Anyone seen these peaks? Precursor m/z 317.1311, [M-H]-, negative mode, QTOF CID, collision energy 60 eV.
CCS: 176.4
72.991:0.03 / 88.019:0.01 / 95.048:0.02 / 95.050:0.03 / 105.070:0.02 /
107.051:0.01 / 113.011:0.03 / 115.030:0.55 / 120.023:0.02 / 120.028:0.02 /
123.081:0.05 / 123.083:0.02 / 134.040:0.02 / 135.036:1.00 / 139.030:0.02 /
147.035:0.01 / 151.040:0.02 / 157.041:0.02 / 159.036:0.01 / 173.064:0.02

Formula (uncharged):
C17H19FN2O3
Elemental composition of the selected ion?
C17H18FN2O3-
Can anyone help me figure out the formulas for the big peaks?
135.036 C7H4FN2-; 123.081 C8H11O-; 115.030 C7H3N2-
Double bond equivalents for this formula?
9
Structure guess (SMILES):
N#Cc1c(F)cccc1N1CCC(C2CCC(C(=O)O)O2)CC1
